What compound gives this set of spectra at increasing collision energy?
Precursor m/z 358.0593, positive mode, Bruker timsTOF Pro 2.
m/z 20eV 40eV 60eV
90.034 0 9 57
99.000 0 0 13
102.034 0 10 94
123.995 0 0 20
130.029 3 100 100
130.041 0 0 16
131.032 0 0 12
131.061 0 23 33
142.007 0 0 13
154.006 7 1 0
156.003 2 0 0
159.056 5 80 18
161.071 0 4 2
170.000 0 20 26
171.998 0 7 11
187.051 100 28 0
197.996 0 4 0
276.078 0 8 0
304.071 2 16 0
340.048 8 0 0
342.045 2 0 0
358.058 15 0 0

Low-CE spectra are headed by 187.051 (C10H7N2O2+); high-CE spectra are headed by 130.029 (C8H4NO+).
ADDUCT	[M+H]+
FRAGMENTS	304.071 C17H10N3O3+, 187.051 C10H7N2O2+, 170.000 C7H5ClNO2+, 159.056 C9H7N2O+, 142.007 C6H5ClNO+, 131.061 C8H7N2+, 130.029 C8H4NO+, 123.995 C6H3ClN+
FORMULA	C17H12ClN3O4
NAME	4-chloro-3-(3-methyl-4-oxo-3,4-dihydrophthalazine-1-amido)benzoic acid
SMILES	Cn1nc(C(=O)Nc2cc(C(=O)O)ccc2Cl)c2ccccc2c1=O
